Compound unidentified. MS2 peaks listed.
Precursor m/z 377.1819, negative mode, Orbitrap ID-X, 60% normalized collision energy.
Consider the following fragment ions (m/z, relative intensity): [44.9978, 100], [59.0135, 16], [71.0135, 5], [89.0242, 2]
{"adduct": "[M+HCOO]-", "formula": "C16H28O7", "smiles": "CC(C)C1=CCC(C)(O)C(OC2OC(CO)C(O)C(O)C2O)C1"}
